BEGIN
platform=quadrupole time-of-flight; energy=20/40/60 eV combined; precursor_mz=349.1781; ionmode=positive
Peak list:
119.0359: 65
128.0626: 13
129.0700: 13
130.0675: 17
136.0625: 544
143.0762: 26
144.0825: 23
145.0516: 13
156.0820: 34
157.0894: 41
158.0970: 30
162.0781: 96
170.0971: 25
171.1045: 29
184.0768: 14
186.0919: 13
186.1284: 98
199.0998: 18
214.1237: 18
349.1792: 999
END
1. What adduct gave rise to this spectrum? [M+H]+
2. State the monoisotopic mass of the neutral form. 348.1699
3. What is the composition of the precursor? C19H21N6O+
4. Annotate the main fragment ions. 186.1284 C13H16N+; 162.0781 C7H8N5+; 158.0970 C11H12N+; 157.0894 C11H11N+; 156.0820 C11H10N+; 136.0625 C5H6N5+; 119.0359 C5H3N4+
5. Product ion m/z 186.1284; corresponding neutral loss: C6H5N5O
6. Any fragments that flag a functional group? 136.0625 = protonated adenine
7. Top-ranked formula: C19H20N6O
8. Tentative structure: C1CCC=Cc2cc(NC(=O)C(C)n3cnc4c(N)ncnc43)ccc21
